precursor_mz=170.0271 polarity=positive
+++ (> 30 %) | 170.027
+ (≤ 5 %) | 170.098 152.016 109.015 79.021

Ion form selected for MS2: [M+H]+. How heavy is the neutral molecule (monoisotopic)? 169.0197. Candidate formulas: C7H7NO2S (+0.4 ppm), C5HF2N5 (-1.1 ppm). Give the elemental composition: C7H7NO2S. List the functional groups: carboxylic acid, thiazole. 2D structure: O=C(O)c1nc2c(s1)CCC2. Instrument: Orbitrap ID-X. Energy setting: NCE 20.
